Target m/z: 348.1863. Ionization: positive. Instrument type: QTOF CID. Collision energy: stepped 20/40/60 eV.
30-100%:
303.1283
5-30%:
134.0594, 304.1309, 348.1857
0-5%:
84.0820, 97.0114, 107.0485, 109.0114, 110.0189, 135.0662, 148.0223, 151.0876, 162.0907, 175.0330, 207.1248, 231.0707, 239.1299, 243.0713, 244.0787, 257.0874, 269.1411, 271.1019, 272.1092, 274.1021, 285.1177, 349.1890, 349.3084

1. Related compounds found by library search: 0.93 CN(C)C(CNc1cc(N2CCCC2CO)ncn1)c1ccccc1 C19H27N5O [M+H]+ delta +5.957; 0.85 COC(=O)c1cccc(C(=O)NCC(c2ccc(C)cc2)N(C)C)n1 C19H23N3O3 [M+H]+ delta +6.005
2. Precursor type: [M+H]+
3. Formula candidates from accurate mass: C12H20F3N9 (-1.0 ppm), C17H25N5OS (+3.0 ppm), C14H29N5OS2 (-6.7 ppm); 34 CHNOPSFCl formulas within 10 ppm
4. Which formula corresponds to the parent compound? C17H25N5OS
5. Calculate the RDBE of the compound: 8
6. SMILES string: CN(C)C(CNc1cc(N2CCCC2CO)ncn1)c1cccs1
